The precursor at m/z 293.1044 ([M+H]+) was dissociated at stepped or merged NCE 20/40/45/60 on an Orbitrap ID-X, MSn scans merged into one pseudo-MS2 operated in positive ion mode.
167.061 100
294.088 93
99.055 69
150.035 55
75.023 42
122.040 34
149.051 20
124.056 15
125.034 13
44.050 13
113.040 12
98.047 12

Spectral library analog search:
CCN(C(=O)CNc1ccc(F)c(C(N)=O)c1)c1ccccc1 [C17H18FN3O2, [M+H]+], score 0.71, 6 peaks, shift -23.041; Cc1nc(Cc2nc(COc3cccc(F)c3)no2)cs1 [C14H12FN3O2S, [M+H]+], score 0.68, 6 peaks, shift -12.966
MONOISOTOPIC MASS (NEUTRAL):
292.0972
Candidate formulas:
C13H13FN4O3 (-0.2 ppm), C14H17N2O3P (-1.9 ppm), C8H13F5N4O2 (+4.3 ppm); 21 CHNOPSFCl formulas within 5 ppm
So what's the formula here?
C13H13FN4O3
Annotate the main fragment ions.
167.061 C8H8FN2O+; 150.035 C8H5FNO+; 122.040 C7H5FN+; 99.055 C4H7N2O+; 75.023 C6H3+
Index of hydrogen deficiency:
9
Structure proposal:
Cc1cc(NC(=O)CNc2ccc(F)c(C(N)=O)c2)no1
